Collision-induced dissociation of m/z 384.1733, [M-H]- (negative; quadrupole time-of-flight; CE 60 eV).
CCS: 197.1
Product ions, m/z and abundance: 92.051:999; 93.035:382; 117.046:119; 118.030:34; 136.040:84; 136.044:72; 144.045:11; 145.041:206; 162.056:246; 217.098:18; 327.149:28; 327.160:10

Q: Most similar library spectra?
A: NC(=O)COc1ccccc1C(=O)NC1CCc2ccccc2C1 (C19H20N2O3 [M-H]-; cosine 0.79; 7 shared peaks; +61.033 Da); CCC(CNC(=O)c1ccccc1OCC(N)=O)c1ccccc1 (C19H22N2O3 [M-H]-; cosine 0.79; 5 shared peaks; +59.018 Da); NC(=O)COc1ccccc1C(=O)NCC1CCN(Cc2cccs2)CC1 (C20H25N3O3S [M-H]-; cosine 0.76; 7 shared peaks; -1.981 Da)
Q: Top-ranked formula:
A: C21H24FN3O3
Q: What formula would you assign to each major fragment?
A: 162.056 C9H8NO2-, 145.041 C8H5N2O-, 136.040 C7H6NO2-
Q: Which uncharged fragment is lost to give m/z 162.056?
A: C12H15FN2O
Q: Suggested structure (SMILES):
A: NC(=O)COc1ccccc1C(=O)NC1CCN(Cc2ccc(F)cc2)CC1
Q: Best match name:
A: 2-(carbamoylmethoxy)-N-{1-[(4-fluorophenyl)methyl]piperidin-4-yl}benzamide
